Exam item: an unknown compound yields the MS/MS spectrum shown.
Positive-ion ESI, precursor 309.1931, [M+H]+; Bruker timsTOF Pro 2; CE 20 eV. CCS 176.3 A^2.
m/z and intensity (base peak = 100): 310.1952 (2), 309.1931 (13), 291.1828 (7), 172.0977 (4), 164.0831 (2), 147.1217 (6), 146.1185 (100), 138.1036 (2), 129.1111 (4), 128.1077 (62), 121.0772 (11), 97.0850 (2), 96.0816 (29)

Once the [M+H]+ adduct is accounted for, M = 309.1931 - 1.0073 = 308.1858 Da.
At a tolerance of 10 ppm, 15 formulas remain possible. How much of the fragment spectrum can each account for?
C12H25FN4O4 -0.5 ppm, 92%
C15H24N4O3 +3.2 ppm, 94%
C9H25N8O2P +6.5 ppm, 91%
C12H28N4O3S -7.7 ppm, 90%
C10H22F2N8O -8.6 ppm, 91%
C15H24N4O3 is favoured by the fragmentation data (+3.2 ppm; RDBE 6).
Diagnostic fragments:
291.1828 C15H23N4O2+, loss of water (H2O)
172.0977 C8H14NO3+, loss of C7H11N3
146.1185 C7H16NO2+, loss of C8H9N3O
128.1077 C7H14NO+, loss of C8H11N3O2
121.0772 C7H9N2+, loss of C8H16N2O3
96.0816 C6H10N+, loss of C9H15N3O3
Portions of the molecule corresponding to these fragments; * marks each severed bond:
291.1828 *C1(COC)CCN(C(=O)NC2CCc3cn[nH]c3C2)CC1
172.0977 *C(=O)N1CCC(O)(COC)CC1
146.1185 *N1CCC(O)(COC)CC1
128.1077 *N1CCC(*)(COC)CC1
Identification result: 4-hydroxy-4-(methoxymethyl)-N-(4,5,6,7-tetrahydro-1H-indazol-6-yl)piperidine-1-carboxamide (C15H24N4O3) with SMILES COCC1(O)CCN(C(=O)NC2CCc3cn[nH]c3C2)CC1.
